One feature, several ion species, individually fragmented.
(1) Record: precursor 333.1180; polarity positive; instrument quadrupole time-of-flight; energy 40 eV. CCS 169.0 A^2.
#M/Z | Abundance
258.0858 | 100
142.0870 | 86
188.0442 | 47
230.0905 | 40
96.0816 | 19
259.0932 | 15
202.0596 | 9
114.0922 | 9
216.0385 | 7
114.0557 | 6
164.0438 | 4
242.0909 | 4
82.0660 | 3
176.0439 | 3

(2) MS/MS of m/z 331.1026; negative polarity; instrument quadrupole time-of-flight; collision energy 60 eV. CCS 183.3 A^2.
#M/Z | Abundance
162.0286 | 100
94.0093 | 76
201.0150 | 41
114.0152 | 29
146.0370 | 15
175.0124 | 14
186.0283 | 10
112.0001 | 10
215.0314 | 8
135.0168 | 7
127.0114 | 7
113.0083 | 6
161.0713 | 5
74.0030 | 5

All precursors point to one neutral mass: 332.1107 from 333.1180 as [M+H]+, 332.1099 from 331.1026 as [M-H]-.
State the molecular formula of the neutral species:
C13H15F3N4O3
Peak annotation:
from the [M+H]+ precursor, 258.0858 C11H11F3N3O+, 230.0905 C10H11F3N3+, 188.0442 C7H5F3N3+, 142.0870 C7H12NO2+, 96.0816 C6H10N+
What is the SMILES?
O=C(O)CN1CCCCC(Nc2ccc(C(F)(F)F)nn2)C1=O
